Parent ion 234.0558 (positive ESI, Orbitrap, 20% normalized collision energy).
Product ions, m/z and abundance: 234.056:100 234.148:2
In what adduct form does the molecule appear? [M+H]+
Neutral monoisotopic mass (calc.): 233.0488
Assigned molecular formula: C12H8FNO3
RDBE: 9
